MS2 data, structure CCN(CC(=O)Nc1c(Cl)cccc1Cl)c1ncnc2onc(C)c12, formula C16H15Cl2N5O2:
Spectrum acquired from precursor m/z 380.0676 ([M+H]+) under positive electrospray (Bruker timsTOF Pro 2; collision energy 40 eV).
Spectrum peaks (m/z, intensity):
107.0251 15
124.0878 16
125.0952 12
135.0559 10
136.0516 8
137.0466 10
148.0513 96 C7H6N3O+
150.0668 23
151.0620 11 C6H7N4O+
162.0671 40
163.0631 62
167.0141 15
173.9880 57 C7H6Cl2N+
191.0935 100 C9H11N4O+
244.0397 12
279.0091 17
Collision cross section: 182.3
